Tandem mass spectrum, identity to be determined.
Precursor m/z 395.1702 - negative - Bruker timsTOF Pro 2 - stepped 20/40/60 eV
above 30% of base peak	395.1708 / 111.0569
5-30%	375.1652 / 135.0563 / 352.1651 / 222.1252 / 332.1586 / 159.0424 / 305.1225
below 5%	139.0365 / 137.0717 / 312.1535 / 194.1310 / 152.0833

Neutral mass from [M-H]-: 395.1702 + 1.0073 = 396.1775 Da.
105 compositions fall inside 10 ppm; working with C19H23F3N4O2 (+0.4 ppm; RDBE 9).
Explaining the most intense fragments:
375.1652 C19H21F2N4O2-, loss of hydrogen fluoride (FH)
305.1225 C15H15F2N4O-, loss of C4H7FO
222.1252 C11H16N3O2-, loss of C8H6F3N
159.0424 C8H6F3-, loss of C11H16N4O2
139.0365 C8H5F2-, loss of C11H17FN4O2
135.0563 C7H7N2O-, loss of C12H15F3N2O
111.0569 C5H7N2O-, loss of C14H15F3N2O
All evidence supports C19H23F3N4O2 with the connectivity CC(C)c1nc(C2(NC(=O)NC(c3ccccc3)C(F)(F)F)CCCC2)no1.
Heads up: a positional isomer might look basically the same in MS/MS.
